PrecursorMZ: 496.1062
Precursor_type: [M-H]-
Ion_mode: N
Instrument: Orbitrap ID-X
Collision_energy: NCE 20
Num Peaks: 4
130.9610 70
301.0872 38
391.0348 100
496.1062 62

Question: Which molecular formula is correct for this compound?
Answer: C22H23N7OS3
Question: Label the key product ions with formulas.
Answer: 391.0348 C14H13N7OS3-
Question: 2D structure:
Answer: CCn1c(SCC(=O)Nc2nnc(SCc3cccc(C)c3)s2)nnc1-c1ccc(N)cc1
